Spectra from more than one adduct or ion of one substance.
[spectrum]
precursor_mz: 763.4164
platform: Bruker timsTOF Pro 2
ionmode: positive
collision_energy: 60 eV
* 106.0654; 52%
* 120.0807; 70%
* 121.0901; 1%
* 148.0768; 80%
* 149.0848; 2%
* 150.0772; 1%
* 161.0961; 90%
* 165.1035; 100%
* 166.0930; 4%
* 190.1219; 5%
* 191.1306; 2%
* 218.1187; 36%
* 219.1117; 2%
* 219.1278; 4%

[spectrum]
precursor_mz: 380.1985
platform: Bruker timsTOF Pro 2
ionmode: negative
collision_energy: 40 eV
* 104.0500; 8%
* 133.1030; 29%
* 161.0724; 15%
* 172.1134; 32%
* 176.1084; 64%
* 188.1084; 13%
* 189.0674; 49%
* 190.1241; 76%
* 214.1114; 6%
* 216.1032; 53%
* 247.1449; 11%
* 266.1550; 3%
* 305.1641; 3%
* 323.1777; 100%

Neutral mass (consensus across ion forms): 381.2046 from 763.4164 as [2M+H]+, 381.2058 from 380.1985 as [M-H]-
Q: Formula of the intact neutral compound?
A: C22H27N3O3
Q: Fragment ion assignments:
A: from the [2M+H]+ precursor, 165.1035 C9H13N2O+; 161.0961 C11H13O+; 148.0768 C9H10NO+; 120.0807 C8H10N+; 106.0654 C7H8N+
Q: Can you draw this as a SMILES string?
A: CNC(=O)C(NC(=O)CNC(=O)c1ccc(C(C)(C)C)cc1)c1ccccc1
